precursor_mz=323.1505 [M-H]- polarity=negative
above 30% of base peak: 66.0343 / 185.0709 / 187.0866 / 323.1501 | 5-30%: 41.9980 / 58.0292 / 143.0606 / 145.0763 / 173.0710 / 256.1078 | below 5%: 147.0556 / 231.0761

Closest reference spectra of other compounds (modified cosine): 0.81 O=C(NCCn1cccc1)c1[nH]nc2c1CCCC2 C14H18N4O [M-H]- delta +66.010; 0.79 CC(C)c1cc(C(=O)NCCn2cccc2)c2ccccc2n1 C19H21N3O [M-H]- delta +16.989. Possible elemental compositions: C18H20N4O2 (-2.6 ppm), C12H25ClN4O4 (+4.1 ppm), C11H25N4O5P (+4.7 ppm), C15H29FO2S2 (-4.7 ppm), C11H20N10S (-4.7 ppm); 19 CHNOPSFCl formulas within 5 ppm. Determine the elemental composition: C18H20N4O2. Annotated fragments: 187.0866 C11H11N2O-; 185.0709 C11H9N2O-; 66.0343 C4H4N-. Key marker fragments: 41.9980 = cyanate. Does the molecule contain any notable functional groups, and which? amide; benzene ring; indole. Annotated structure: CC(=O)Nc1cccc2c1ccn2CC(=O)NCCn1cccc1. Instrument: Orbitrap ID-X. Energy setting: NCE 30.
